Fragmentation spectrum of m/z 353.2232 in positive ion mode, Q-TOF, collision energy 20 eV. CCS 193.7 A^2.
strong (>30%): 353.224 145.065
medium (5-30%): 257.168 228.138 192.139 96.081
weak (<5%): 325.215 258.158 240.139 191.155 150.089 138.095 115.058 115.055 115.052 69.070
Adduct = [M+H-H2O]+
Candidate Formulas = C22H30N2O3 (+2.3 ppm), C20H32F2N2S (+2.9 ppm), C18H34F3O2P (+4.4 ppm), C14H35ClN6OS (-4.5 ppm), C16H35FN2O4S (-9.9 ppm); 43 CHNOPSFCl formulas within 10 ppm
Formula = C22H30N2O3
Fragments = 257.168 C16H21N2O+, 228.138 C15H18NO+, 192.139 C12H18NO+, 191.155 C12H19N2+, 145.065 C10H9O+, 96.081 C6H10N+
Smiles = C=CC(C)(C)C(=O)N1CCC(O)(CNC(=O)c2cccc3c2CCC3)CC1
